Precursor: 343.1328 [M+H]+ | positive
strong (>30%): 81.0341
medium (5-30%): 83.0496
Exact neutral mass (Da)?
342.1249
Determine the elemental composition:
C15H22N2O5S
Main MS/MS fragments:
83.0496 C5H7O+; 81.0341 C5H5O+
Which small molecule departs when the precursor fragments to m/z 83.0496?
C10H16N2O4S
Degree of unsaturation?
6
What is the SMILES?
CC1CC1C(=O)N1CCOC(CS(=O)(=O)NCc2ccco2)C1
Instrument:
Bruker timsTOF Pro 2
CE:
40 eV
Collision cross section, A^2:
174.9
